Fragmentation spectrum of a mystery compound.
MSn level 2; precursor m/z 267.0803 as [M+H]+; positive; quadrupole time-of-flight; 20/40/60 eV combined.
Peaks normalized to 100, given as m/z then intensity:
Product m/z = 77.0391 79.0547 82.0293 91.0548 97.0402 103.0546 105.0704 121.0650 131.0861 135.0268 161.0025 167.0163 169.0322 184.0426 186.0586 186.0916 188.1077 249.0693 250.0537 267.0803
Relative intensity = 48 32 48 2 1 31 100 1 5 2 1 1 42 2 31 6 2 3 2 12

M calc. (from [M+H]+): 267.0803 - 1.0073 = 266.0730 Da
31 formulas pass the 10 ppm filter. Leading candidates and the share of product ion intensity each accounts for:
C10H8F2N6O +1.0 ppm, 93%
C12H14N2O3S +1.9 ppm, 99%
C9H15FN2O4S -2.4 ppm, 84%
Most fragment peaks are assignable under C12H14N2O3S, so it is kept (+1.9 ppm, RDBE 7).
The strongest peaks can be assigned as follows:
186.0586 C8H12NO2S+, loss of C4H3NO
169.0322 C8H9O2S+, loss of C4H6N2O
105.0704 C8H9+, loss of C4H6N2O3S
103.0546 C8H7+, loss of C4H8N2O3S
82.0293 C4H4NO+, loss of C8H11NO2S
79.0547 C6H7+, loss of C6H8N2O3S
77.0391 C6H5+, loss of C6H10N2O3S; phenyl
Which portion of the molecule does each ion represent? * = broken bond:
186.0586 *NS(=O)(=O)c1ccccc1CC
169.0322 *S(=O)(=O)c1ccccc1CC
105.0704 *c1ccccc1CC
103.0546 *c1ccccc1CC
Assigned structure CCc1ccccc1S(=O)(=O)NCc1cocn1; molecular formula C12H14N2O3S.
